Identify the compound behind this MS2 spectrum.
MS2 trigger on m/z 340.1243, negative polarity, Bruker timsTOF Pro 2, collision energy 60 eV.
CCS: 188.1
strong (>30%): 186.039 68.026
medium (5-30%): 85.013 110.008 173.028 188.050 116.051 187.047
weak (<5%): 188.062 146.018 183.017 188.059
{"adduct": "[M-H]-", "formula": "C17H19N5OS", "smiles": "Cc1sc(CCNC(=O)C(C)n2cncn2)nc1-c1ccccc1", "name": "N-[2-(5-methyl-4-phenyl-1,3-thiazol-2-yl)ethyl]-2-(1H-1,2,4-triazol-1-yl)propanamide"}
